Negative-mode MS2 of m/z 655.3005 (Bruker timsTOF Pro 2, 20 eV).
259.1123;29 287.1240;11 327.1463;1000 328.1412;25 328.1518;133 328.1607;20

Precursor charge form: [2M-H]-
Which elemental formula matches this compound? C17H20N4O3
Note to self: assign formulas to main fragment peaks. 327.1463 C17H19N4O3-
